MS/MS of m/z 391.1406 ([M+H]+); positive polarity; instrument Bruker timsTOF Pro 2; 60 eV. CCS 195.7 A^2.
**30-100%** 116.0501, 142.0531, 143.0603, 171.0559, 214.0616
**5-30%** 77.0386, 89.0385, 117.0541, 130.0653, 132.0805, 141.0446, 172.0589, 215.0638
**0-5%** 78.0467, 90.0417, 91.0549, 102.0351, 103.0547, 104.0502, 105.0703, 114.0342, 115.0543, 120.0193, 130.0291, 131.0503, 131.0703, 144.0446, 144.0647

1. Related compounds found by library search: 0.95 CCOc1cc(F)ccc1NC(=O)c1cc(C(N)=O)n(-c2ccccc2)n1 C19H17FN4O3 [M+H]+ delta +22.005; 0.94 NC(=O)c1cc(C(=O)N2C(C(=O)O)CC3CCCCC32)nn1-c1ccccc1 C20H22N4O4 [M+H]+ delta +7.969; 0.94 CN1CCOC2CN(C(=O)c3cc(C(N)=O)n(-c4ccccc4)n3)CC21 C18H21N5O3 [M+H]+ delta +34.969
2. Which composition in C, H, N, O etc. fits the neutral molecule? C21H18N4O4
3. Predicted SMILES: NC(=O)c1cc(C(=O)N2Cc3ccccc3CC2C(=O)O)nn1-c1ccccc1
4. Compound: 2-(5-carbamoyl-1-phenyl-1H-pyrazole-3-carbonyl)-1,2,3,4-tetrahydroisoquinoline-3-carboxylic acid
